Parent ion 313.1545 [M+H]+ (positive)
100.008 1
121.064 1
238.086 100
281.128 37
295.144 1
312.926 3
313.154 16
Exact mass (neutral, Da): 312.1474
What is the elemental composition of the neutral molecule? C18H20N2O3
Structure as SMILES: COCCNC(=O)c1cccc(NC(=O)Cc2ccccc2)c1
Instrument: Orbitrap ID-X
Energy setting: NCE 20
